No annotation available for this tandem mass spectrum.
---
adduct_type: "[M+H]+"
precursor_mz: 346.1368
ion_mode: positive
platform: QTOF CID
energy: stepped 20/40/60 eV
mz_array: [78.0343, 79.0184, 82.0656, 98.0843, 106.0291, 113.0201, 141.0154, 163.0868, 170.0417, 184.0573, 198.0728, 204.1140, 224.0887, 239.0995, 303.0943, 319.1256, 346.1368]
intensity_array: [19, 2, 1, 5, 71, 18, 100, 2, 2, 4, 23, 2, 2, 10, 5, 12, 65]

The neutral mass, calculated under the [M+H]+ assumption, is 346.1368 - 1.0073 = 345.1295 Da.
With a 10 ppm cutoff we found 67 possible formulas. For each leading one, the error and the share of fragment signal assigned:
C13H15N9O3 -0.8 ppm, 100%
C18H17F2N3O2 +1.9 ppm, 100%
C12H19N5O7 +3.1 ppm, 100%
Tied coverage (C18H17F2N3O2 / C13H15N9O3). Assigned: C18H17F2N3O2 | +1.9 ppm | RDBE 11
My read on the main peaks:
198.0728 C10H10F2NO+, loss of C8H8N2O
141.0154 C7H3F2O+, loss of C11H15N3O
113.0201 C6H3F2+, loss of C12H15N3O2
106.0291 C6H4NO+, loss of C12H14F2N2O
78.0343 C5H4N+, loss of C13H14F2N2O2
ID: N#Cc1ccc(CN2CCCN(C(=O)c3ccc(F)cc3F)CC2)o1  FORMULA: C18H17F2N3O2
